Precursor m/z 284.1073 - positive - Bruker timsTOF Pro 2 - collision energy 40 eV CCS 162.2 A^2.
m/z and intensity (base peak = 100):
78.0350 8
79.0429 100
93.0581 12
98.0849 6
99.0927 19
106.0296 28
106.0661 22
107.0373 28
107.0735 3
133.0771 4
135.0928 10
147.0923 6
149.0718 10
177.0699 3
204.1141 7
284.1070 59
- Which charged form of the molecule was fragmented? [M+H]+
- What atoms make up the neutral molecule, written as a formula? C12H17N3O3S
- Propose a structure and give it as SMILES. CS(=O)(=O)N1CCCN(C(=O)c2ccncc2)CC1
